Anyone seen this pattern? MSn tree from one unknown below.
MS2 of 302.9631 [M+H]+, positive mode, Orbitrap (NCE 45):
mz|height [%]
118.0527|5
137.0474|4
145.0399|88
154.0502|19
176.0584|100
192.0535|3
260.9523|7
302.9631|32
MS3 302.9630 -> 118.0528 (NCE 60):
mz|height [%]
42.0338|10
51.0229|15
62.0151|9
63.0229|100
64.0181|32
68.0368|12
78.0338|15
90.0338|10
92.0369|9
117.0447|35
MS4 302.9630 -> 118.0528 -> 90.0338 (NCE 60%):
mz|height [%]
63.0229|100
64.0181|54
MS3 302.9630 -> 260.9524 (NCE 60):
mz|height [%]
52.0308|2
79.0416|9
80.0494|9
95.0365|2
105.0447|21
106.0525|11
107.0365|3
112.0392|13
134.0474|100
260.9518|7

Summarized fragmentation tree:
C9H8IN2O2+ -(C2H2IO2)-> C7H6N2+ -(CH2N)-> C6H4N+
C9H8IN2O2+ -(C2H2O)-> C7H6IN2O+
Molecular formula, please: C9H7IN2O2. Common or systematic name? Methyl 3-iodoimidazo[1,2-a]pyridine-6-carboxylate. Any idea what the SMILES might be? COC(=O)c1ccc2ncc(I)n2c1.
